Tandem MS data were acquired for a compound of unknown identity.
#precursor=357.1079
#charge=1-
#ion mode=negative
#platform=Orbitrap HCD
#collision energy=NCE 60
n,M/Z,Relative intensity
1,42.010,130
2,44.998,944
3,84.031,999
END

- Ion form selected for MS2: [M+HCOO]-
- Formula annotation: C12H17ClN6O2
- Assigned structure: CCOc1cc(CNn2nnnc2N)cc(Cl)c1OCC
